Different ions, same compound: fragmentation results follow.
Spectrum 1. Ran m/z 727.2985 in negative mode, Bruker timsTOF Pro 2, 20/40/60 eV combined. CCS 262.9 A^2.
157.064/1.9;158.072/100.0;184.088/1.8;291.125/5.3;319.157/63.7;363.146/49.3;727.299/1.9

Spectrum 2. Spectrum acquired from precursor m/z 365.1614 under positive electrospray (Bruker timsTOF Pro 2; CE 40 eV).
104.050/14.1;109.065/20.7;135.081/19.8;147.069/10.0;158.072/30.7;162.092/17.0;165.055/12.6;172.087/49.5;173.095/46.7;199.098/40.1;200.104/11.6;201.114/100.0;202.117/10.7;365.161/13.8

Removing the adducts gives 364.1529 from 727.2985 as [2M-H]-, 364.1541 from 365.1614 as [M+H]+.
FORMULA: C20H20N4O3
FRAGMENTS: from the [M+H]+ precursor, 201.114 C11H13N4+; 199.098 C11H11N4+; 172.087 C10H10N3+; 158.072 C9H8N3+; 109.065 C7H9O+
SMILES: COc1cccc(C(C(=O)O)N2CCn3c(nnc3-c3ccccc3)C2)c1
NAME: 2-(3-methoxyphenyl)-2-{3-phenyl-5H,6H,7H,8H-[1,2,4]triazolo[4,3-a]pyrazin-7-yl}acetic acid
